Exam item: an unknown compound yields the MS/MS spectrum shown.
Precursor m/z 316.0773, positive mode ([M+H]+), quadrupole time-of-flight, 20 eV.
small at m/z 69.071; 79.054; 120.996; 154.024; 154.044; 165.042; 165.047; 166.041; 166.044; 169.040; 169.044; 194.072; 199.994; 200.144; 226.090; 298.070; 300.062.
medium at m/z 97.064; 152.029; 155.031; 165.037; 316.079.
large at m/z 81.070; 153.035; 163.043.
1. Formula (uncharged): C14H18ClNO3S
2. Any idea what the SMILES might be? O=S(=O)(CCC1CCCO1)N1CCc2c(Cl)cccc21
